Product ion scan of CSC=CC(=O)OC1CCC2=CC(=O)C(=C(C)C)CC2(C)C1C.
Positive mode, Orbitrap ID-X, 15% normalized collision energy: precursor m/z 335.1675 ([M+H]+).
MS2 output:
strong (>30%): 217.1591 [C15H21O+]
medium (5-30%): 147.0804 [C10H11O+] 161.0961 [C11H13O+]
weak (<5%): 101.0052 [C4H5OS+] 175.1120 [C12H15O+] 335.1699
